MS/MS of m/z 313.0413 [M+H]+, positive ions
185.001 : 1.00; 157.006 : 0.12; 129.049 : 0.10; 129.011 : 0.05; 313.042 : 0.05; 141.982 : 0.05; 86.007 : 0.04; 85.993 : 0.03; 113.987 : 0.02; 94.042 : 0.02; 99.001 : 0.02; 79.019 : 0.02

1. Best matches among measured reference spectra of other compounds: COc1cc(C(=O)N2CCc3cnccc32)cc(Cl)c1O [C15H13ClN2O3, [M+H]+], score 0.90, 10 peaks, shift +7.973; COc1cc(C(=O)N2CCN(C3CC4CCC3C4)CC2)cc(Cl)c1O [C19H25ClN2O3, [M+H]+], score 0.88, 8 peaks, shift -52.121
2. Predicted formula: C13H13ClN2O3S
3. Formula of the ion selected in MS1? C13H14ClN2O3S+
4. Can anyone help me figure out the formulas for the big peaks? 157.006 C7H6ClO2+; 129.049 C5H9N2S+; 86.007 C3H4NS+
5. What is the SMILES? COc1cc(C(=O)N(C)Cc2nccs2)cc(Cl)c1O
6. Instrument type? Bruker timsTOF Pro 2
7. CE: stepped 20/40/60 eV
8. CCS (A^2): 171.5
